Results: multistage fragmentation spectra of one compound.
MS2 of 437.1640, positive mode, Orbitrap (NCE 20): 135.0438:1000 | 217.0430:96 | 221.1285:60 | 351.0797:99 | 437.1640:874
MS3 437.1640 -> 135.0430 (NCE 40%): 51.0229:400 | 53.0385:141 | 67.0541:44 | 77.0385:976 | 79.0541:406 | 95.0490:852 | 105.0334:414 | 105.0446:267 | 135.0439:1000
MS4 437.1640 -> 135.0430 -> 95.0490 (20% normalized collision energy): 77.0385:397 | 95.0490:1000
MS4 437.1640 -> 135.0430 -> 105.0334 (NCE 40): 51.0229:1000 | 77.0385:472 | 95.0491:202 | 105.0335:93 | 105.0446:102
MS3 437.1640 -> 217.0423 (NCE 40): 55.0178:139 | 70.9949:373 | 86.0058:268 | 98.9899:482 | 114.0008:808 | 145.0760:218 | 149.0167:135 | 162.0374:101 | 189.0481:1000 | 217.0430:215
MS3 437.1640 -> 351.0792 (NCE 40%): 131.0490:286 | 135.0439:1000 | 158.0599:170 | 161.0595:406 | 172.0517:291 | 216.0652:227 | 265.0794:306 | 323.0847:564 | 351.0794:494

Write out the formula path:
C23H25N4O3S+ -(C12H16N2O2)-> C11H9N2OS+
Adduct	[M+H]+
Formula	C23H24N4O3S
Smiles	O=C(Cc1csc(Nc2ccccc2)n1)N1CCN(Cc2ccc3c(c2)OCO3)CC1
